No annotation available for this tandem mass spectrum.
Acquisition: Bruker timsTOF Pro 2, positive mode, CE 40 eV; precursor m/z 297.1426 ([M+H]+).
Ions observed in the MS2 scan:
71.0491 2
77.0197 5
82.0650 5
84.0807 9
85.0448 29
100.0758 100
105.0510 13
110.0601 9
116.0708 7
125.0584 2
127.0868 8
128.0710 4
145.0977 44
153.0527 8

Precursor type [M+H]+; M(neutral) = 297.1426 - 1.0073 = 296.1353 Da.
Even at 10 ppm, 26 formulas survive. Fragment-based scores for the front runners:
C12H19F3N2O3 +1.8 ppm, 99%
C10H16N8O3 +2.7 ppm, 81%
C8H21N6O4P -2.9 ppm, 78%
C12H22F2N2O2S -5.7 ppm, 96%
C15H18F2N2O2 +5.7 ppm, 96%
Taking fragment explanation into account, C12H19F3N2O3 ranks highest (+1.8 ppm; RDBE 3).
Which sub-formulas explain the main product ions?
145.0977 C6H13N2O2+, loss of C6H7F3O
110.0601 C6H8NO+, loss of C6H12F3NO2
105.0510 C5H7F2+, loss of C7H13FN2O3
100.0758 C5H10NO+, loss of C7H10F3NO2
85.0448 C5H6F+, loss of C7H14F2N2O3
Assign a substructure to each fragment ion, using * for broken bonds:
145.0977 *N1CCCC(O)(C(N)=O)C1
100.0758 *N1CCCC(*)(O)C1
Hit: 3-hydroxy-1-(4,4,4-trifluoro-3,3-dimethylbutanoyl)piperidine-3-carboxamide, C12H19F3N2O3, CC(C)(CC(=O)N1CCCC(O)(C(N)=O)C1)C(F)(F)F
